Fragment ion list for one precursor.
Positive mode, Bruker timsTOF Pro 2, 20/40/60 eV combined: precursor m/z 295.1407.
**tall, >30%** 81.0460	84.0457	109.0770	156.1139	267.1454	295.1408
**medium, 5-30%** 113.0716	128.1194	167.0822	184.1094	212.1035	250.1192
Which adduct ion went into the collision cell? [M+H]+
Neutral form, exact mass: 294.1328
Precursor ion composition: C13H19N4O4+
Main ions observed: 267.1454 C12H19N4O3+; 156.1139 C7H14N3O+; 109.0770 C6H9N2+; 84.0457 C4H6NO+; 81.0460 C4H5N2+
Q: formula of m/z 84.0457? C4H6NO+
What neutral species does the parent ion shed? CO (carbon monoxide) to 267.1454
Formula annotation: C13H18N4O4
RDB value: 7
Detected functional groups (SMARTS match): amide, lactam
Any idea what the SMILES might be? C1CC(=O)NC1C(=O)N1CC(OCc2nc(CC)no2)C1
